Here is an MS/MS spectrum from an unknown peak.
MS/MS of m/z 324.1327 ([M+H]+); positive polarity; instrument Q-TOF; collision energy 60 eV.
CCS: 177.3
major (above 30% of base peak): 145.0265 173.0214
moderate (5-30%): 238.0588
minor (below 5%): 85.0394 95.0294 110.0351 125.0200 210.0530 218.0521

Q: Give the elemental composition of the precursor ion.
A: C16H17F3N3O+
Q: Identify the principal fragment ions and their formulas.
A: 238.0588 C11H7F3N3+, 173.0214 C8H4F3O+, 145.0265 C7H4F3+
Q: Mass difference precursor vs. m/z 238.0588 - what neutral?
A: C5H10O
Q: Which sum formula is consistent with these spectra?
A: C16H16F3N3O
Q: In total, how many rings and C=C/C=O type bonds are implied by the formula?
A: 9
Q: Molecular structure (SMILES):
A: O=C(Nc1ccnn1C1CCCC1)c1ccc(C(F)(F)F)cc1
